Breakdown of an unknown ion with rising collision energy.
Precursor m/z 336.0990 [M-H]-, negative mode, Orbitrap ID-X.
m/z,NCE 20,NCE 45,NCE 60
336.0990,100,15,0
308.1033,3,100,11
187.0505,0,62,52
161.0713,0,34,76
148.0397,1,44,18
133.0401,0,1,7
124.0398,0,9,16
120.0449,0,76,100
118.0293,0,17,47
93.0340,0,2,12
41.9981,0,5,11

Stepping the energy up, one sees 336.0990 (C18H14N3O4-) lose its lead to 120.0449 (C7H6NO-).
Formula: C18H15N3O4
Smiles: O=C1CCc2cc(NC(=O)c3ccc4c(c3)OCC(=O)N4)ccc2N1
